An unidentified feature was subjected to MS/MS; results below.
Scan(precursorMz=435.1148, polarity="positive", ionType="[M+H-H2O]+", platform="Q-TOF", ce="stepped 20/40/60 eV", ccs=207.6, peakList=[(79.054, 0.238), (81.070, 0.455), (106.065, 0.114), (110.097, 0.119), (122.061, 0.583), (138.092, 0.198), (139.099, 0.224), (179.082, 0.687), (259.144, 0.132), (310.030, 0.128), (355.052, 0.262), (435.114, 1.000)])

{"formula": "C21H25ClN2O5S", "smiles": "CN(c1ccc(OCC(=O)NC2CCC(O)CC2)cc1)S(=O)(=O)c1ccc(Cl)cc1", "name": "N-(4-hydroxycyclohexyl)-2-[4-(N-methyl-4-chlorobenzenesulfonamido)phenoxy]acetamide"}
